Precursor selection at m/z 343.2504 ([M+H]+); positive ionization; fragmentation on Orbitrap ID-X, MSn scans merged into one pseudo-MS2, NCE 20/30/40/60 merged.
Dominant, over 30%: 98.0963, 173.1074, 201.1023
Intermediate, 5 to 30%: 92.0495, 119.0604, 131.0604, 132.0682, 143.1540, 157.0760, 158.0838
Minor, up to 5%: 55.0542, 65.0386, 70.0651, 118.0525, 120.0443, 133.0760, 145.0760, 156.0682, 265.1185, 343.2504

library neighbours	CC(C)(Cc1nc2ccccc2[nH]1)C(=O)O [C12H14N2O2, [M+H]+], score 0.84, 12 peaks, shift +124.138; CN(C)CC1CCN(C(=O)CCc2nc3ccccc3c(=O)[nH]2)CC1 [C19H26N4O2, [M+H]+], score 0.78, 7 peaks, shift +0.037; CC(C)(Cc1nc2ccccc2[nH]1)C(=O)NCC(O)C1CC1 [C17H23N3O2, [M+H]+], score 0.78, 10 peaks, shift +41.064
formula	C20H30N4O
fragments	201.1023 C12H13N2O+; 173.1074 C11H13N2+; 158.0838 C10H10N2+; 143.1540 C8H19N2+; 98.0963 C6H12N+
groups	amide, tertiary amine, benzene ring, piperidine, imidazole
smiles	CN(C)CC1CCN(C(=O)C(C)(C)Cc2nc3ccccc3[nH]2)CC1
